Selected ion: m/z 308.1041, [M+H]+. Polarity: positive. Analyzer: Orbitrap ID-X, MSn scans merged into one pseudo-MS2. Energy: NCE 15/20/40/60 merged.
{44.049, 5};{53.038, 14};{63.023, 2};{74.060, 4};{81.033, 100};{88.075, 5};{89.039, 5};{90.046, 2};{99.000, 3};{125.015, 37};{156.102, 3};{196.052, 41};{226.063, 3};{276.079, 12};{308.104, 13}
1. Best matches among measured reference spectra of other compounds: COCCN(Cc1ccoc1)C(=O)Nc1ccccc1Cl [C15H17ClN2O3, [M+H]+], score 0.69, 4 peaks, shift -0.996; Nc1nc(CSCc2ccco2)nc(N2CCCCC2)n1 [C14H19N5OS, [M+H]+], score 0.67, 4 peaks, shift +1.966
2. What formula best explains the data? C16H18ClNO3
3. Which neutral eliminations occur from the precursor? CH4O (methanol) to 276.079
4. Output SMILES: COCCN(Cc1ccoc1)C(=O)Cc1ccccc1Cl
